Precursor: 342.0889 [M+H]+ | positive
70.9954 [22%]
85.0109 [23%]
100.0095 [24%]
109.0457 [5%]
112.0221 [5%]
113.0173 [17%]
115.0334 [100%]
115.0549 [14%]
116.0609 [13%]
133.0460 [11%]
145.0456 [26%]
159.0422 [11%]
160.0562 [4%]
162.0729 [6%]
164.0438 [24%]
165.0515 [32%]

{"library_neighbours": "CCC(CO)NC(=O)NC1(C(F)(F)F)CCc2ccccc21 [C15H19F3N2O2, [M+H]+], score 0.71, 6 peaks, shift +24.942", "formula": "C15H14F3N3OS", "fragments": "165.0515 C10H7F2+, 159.0422 C8H6F3+, 113.0173 C4H5N2S+", "smiles": "CCc1nnsc1C(=O)NC1CC1c1ccccc1C(F)(F)F", "instrument": "Bruker timsTOF Pro 2", "collision_energy": "60 eV", "ccs": "172.3"}
